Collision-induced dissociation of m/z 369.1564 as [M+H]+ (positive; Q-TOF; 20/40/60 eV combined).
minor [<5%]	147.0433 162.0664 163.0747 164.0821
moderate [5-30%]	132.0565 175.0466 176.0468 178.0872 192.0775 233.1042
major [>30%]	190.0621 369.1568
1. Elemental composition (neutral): C19H20N4O4
2. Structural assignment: COc1ccc2c(c1)OCCN(C(=O)c1cnc3c(cnn3C)c1OC)C2
